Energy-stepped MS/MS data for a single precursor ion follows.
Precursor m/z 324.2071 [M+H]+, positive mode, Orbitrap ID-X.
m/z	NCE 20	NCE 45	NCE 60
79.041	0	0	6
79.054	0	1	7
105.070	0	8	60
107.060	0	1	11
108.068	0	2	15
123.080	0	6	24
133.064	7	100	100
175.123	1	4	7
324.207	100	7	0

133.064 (C9H9O+) becomes the base peak at high energy, while 324.207 (C20H26N3O+) holds that role at low energy.
FORMULA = C20H25N3O
SMILES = Cc1ccc(C)c(C(=O)NCC2CCN(c3ccncc3)CC2)c1
NAME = 2,5-dimethyl-N-{[1-(pyridin-4-yl)piperidin-4-yl]methyl}benzamide
